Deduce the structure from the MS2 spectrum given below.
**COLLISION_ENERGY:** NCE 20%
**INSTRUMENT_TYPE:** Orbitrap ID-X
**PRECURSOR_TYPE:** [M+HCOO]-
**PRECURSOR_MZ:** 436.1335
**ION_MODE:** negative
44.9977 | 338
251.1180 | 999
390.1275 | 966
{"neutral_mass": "391.1354", "formula": "C22H21N3O2S", "groups": "amide, urea, benzene ring, thiophene", "smiles": "O=C(NCc1cccs1)Nc1ccc2c(c1)N(C(=O)c1ccccc1)CCC2"}
